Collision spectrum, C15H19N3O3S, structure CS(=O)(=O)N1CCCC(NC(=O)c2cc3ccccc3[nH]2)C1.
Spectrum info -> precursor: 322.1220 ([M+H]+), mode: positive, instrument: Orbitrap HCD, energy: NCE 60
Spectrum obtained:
- 65.0383 | 0.03 C5H5+
- 84.0805 | 0.15 C5H10N+
- 89.0383 | 0.20
- 91.0539 | 0.02
- 92.0492 | 0.02 C6H6N+
- 116.0491 | 0.27 C8H6N+
- 118.0648 | 0.19 C8H8N+
- 134.0597 | 0.05
- 144.0441 | 1.00 C9H6NO+
- 162.0581 | 0.04 C6H12NO2S+
